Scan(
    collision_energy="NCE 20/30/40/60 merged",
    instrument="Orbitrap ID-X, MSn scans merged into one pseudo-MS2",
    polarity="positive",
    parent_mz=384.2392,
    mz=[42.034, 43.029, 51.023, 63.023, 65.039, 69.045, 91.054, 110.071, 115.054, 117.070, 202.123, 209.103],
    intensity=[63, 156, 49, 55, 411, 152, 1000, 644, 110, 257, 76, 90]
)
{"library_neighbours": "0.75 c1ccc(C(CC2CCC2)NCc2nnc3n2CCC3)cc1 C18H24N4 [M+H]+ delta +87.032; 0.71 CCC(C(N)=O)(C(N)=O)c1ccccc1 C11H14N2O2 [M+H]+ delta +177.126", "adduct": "[M+H]+", "formula": "C21H29N5O2", "diagnostic_ions": "91.054 = benzyl/tropylium", "smiles": "C1CC(Cc2ccccc2)CCN1C(=O)N1CC(OC)CC1c1nncn1C", "name": "4-benzyl-1-[(2S,4R)-4-methoxy-2-(4-methyl-4H-1,2,4-triazol-3-yl)pyrrolidine-1-carbonyl]piperidine"}
